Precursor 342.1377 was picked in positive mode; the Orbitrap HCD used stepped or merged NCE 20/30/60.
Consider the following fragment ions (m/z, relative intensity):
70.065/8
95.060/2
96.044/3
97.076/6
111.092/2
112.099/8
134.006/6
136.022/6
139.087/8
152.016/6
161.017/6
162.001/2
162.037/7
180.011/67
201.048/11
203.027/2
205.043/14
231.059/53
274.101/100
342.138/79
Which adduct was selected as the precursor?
[M+H]+
MONOISOTOPIC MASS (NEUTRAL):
341.1310
List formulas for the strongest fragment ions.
274.101 C14H16N3OS+; 231.059 C12H11N2OS+; 205.043 C10H9N2OS+; 201.048 C11H9N2S+; 139.087 C7H11N2O+; 134.006 C7H4NS+; 112.099 C6H12N2+; 70.065 C4H8N+
Interpret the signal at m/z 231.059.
C12H11N2OS+
Name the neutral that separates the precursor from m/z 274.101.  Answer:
C3H4N2
Elemental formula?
C17H19N5OS
SMILES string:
c12ccccc1nc(C(=O)N1CCN(CCn3cccn3)CC1)s2
